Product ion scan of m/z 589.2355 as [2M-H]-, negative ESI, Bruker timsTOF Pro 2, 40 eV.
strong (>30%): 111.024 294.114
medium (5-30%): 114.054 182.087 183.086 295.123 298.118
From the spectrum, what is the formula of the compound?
C15H18FNO4
Interpreted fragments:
114.054 C5H8NO2-
SMILES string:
O=C(O)C1CCCN1C(=O)CCCOc1ccccc1F
